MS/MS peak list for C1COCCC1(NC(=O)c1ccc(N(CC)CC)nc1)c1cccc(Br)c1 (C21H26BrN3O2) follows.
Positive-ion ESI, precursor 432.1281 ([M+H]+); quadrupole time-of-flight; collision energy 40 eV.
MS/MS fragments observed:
peakList:
  - {mz: 123.092, intensity: 22, ann: "C7H11N2+"}
  - {mz: 138.067, intensity: 71}
  - {mz: 149.071, intensity: 24, ann: "C8H9N2O+"}
  - {mz: 150.067, intensity: 21}
  - {mz: 166.098, intensity: 476, ann: "C8H12N3O+"}
  - {mz: 192.113, intensity: 20, ann: "C10H14N3O+"}
  - {mz: 194.130, intensity: 1000, ann: "C10H16N3O+"}
  - {mz: 432.128, intensity: 113, ann: "C21H27BrN3O2+"}
Collision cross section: 207.5
